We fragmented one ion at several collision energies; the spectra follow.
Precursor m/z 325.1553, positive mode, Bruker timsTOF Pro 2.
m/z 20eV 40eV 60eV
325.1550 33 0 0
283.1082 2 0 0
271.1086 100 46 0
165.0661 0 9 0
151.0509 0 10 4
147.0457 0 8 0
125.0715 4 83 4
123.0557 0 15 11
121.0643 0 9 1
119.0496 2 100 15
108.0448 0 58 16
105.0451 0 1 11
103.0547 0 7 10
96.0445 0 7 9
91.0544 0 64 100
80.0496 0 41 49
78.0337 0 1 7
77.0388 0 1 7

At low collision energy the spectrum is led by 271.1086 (C15H15N2O3+); at high energy, 91.0544 (C7H7+) takes over.
Precursor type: [M+H]+
Give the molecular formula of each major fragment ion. 271.1086 C15H15N2O3+, 151.0509 C7H7N2O2+, 125.0715 C6H9N2O+, 123.0557 C6H7N2O+, 119.0496 C8H7O+, 108.0448 C6H6NO+, 105.0451 C6H5N2+, 103.0547 C8H7+
Which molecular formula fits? C19H20N2O3
SMILES: O=C(NCc1ccnc(OCC2CC2)c1)C1Cc2ccccc2O1
What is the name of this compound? N-{[2-(cyclopropylmethoxy)pyridin-4-yl]methyl}-2,3-dihydro-1-benzofuran-2-carboxamide
